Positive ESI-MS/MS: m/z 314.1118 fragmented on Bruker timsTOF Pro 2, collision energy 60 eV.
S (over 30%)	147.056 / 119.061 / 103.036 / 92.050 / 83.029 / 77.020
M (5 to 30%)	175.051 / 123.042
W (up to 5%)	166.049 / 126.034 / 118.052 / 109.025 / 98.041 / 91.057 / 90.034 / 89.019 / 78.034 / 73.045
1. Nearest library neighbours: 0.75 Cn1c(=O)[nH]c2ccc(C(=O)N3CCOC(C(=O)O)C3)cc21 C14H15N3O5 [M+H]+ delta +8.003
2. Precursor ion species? [M+H]+
3. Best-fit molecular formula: C14H14F3N3O2
4. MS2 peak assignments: 147.056 C8H7N2O+; 119.061 C7H7N2+; 103.036 C5H5F2+; 83.029 C5H4F+; 77.020 C3H3F2+
5. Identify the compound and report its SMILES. Cn1c(=O)[nH]c2ccc(C(=O)N3CCC(C(F)(F)F)C3)cc21
